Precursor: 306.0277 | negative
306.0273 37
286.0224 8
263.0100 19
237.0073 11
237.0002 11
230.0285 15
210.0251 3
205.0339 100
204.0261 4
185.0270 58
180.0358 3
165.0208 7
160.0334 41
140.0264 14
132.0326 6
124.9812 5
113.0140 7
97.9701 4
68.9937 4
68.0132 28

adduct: [M-H]-
neutral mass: 307.0351
formula: C9H8F3N5O2S
precursor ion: C9H7F3N5O2S-
fragments: 286.0224 C9H6F2N5O2S-; 237.0073 C6H4F3N4OS-; 124.9812 C4HN2OS-; 68.9937 CF3-; 68.0132 C3H2NO-
groups: amide; trifluoromethyl
smiles: O=C(CNc1nnc(-c2ccon2)s1)NCC(F)(F)F
instrument: Bruker timsTOF Pro 2
collision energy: 20/40/60 eV combined
ccs: 181.2
